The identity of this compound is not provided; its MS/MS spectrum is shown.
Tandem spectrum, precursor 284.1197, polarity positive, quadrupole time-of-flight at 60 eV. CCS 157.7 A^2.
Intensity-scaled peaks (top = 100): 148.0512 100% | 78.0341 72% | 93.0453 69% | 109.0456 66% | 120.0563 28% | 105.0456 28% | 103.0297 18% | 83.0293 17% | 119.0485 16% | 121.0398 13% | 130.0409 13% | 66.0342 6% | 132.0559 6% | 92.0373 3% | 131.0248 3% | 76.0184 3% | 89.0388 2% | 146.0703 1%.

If [M+H]+ is correct, the neutral compound is 284.1197 - 1.0073 = 283.1124 Da.
Mass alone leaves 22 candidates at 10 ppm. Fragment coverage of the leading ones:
C16H14FN3O +1.2 ppm, 100%
C13H15F2N3O2 -2.9 ppm, 100%
C9H11F2N9 +6.6 ppm, 99%
C11H17N5O2S +7.5 ppm, 82%
No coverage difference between C16H14FN3O and C13H15F2N3O2 was observed; formula = C16H14FN3O (+1.2 ppm, RDBE 11).
Taking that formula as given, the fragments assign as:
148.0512 C7H6N3O+, loss of C9H9F
132.0559 C7H6N3+, loss of C9H9FO
131.0248 C7H3N2O+, loss of C9H12FN
109.0456 C7H6F+, loss of C9H9N3O; fluorobenzyl
Product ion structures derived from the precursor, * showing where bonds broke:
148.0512 *n1cnc2cnccc2c1=O
109.0456 *Cc1cccc(F)c1
Record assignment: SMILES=O=c1c2ccncc2ncn1CCCc1cccc(F)c1; formula=C16H14FN3O
